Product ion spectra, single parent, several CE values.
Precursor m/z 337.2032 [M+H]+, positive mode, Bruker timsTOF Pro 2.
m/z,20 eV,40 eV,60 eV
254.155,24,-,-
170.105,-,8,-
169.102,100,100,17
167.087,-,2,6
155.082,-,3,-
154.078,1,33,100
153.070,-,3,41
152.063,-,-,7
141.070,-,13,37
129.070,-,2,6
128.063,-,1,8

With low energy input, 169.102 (C13H13+) is the prominent product ion; with high energy input, 154.078 (C12H10+) is.
Q: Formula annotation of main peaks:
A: 254.155 C17H20NO+; 169.102 C13H13+; 154.078 C12H10+; 153.070 C12H9+; 141.070 C11H9+
Q: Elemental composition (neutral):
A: C20H24N4O
Q: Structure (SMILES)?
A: n1cnn(C)c1C1COCCN1Cc1c(CC)ccc2ccccc12
